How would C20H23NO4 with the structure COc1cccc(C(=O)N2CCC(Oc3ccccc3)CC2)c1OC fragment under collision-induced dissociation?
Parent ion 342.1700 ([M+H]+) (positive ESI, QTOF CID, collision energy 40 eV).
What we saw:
- BIG PEAKS, 30-100%: 165.0556
- MID-SIZE PEAKS, 5-30%: 122.0371,150.0318
- SMALL PEAKS, 0-5%: 77.0389,121.0294
CCS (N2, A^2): 183.6
